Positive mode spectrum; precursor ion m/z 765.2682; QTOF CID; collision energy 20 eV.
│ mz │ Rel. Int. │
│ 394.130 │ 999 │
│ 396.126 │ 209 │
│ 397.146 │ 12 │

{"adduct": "[2M+Na]+", "formula": "C20H22ClN3O2"}
